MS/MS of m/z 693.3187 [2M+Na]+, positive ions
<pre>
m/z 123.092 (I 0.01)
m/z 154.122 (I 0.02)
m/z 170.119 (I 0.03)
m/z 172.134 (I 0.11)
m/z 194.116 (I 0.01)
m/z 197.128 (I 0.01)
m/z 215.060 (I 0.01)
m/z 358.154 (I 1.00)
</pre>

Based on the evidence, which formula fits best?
C17H22FN3O3
MS2 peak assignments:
358.154 C17H22FN3NaO3+; 172.134 C9H18NO2+
Structure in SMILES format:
COCC(O)CN1CCCCC1c1nnc(-c2ccccc2F)o1
Which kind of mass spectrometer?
Bruker timsTOF Pro 2
Energy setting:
60 eV
Collision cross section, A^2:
258.4
